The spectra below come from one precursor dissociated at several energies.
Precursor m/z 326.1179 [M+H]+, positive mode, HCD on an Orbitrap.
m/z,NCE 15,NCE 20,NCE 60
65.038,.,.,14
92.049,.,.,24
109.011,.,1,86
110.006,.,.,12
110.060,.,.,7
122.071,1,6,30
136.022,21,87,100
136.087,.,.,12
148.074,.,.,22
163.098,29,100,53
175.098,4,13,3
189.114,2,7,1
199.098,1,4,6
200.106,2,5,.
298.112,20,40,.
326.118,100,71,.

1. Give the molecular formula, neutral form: C15H15N7S
2. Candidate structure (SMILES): Cc1cc(NCc2cn(-c3cccs3)nn2)n2nc(C)cc2n1
